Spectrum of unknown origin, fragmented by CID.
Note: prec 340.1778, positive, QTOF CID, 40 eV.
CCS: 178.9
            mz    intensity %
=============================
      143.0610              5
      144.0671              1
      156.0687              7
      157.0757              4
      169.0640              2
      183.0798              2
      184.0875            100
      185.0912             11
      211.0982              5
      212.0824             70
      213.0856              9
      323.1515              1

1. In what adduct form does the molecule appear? [M+H]+
2. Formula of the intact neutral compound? C18H21N5O2
3. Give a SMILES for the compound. Cc1ccc(Nc2cccc(C(=O)NC3CCC(=O)NC3C)c2)nn1
